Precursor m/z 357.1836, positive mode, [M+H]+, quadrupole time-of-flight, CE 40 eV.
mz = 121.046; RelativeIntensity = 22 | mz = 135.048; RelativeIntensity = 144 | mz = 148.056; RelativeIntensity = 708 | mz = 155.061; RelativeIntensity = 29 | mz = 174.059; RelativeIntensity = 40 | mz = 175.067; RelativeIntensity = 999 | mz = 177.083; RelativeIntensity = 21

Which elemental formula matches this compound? C18H21FN6O. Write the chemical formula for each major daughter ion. 175.067 C10H8FN2+, 174.059 C10H7FN2+. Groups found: methoxy; tertiary amine; benzene ring; pyrrolidine; pyrazole; aryl fluoride. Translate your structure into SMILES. COC1CN(Cc2ccnn2-c2ccc(F)cc2)CC1c1cn(C)nn1.
